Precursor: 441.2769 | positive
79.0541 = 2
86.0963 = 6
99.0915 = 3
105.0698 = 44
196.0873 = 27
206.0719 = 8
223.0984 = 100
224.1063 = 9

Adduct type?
[M+H]+
Neutral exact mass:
440.2688
Possible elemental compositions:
C24H41O5P (+1.1 ppm), C27H32N6 (+1.8 ppm), C21H34F2N6O2 (-3.4 ppm); 38 CHNOPSFCl formulas within 5 ppm
Formula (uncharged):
C27H32N6
Any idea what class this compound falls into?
Substituted pyrroles
Which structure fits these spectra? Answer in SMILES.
CCN1CCN(Cc2ccc(-c3cc4c(NC(C)c5ccccc5)ncnc4[nH]3)cc2)CC1
Instrument:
Orbitrap ID-X
Which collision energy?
NCE 60
